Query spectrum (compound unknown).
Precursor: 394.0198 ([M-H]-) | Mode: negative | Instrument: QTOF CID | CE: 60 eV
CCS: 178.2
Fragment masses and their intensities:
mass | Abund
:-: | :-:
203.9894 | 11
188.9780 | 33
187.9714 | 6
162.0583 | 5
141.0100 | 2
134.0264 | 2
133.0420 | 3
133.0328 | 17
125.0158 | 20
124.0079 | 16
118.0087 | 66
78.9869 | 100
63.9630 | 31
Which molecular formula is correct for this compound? C14H18ClNO6S2. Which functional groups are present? carboxylic acid; sulfonamide; benzene ring; pyrrolidine; aryl chloride. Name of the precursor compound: 3-chloro-5-{[3-(methanesulfonylmethyl)pyrrolidin-1-yl]sulfonyl}-2-methylbenzoic acid. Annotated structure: O=C(O)c1cc(S(=O)(=O)N2CCC(CS(C)(=O)=O)C2)cc(Cl)c1C.
